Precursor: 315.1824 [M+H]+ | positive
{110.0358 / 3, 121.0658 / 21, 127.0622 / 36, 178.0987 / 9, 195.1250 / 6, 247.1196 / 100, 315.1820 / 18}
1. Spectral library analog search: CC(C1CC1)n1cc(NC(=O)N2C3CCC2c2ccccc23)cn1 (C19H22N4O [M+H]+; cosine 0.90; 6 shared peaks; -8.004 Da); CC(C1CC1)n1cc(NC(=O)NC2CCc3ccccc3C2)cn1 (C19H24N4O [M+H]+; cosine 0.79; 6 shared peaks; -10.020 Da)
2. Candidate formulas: C14H23FN4O3 (-0.9 ppm), C8H24FN8O2P (+2.3 ppm), C17H22N4O2 (+2.7 ppm), C16H27ClN2O2 (-3.1 ppm), C12H23ClN8 (+5.4 ppm); 27 CHNOPSFCl formulas within 10 ppm
3. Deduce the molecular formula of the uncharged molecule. C17H22N4O2
4. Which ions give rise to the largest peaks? 247.1196 C12H15N4O2+, 195.1250 C9H15N4O+, 178.0987 C9H12N3O+, 127.0622 C4H7N4O+, 121.0658 C8H9O+
5. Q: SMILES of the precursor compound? C1CC1C(C)n1cc(NC(=O)NC(C)c2cccc(O)c2)cn1
6. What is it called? 3-[1-(1-cyclopropylethyl)-1H-pyrazol-4-yl]-1-[(1S)-1-(3-hydroxyphenyl)ethyl]urea
7. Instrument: Bruker timsTOF Pro 2
8. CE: 20 eV
9. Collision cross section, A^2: 182.9
